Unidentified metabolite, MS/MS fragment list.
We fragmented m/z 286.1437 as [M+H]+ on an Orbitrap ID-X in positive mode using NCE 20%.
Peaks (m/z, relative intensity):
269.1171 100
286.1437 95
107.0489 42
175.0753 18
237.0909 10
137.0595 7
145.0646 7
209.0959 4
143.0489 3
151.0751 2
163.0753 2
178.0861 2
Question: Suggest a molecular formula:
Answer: C17H19NO3
Question: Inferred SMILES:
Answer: COc1cc2c(cc1O)C(Cc1ccc(O)cc1)NCC2
Question: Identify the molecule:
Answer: Coclaurine
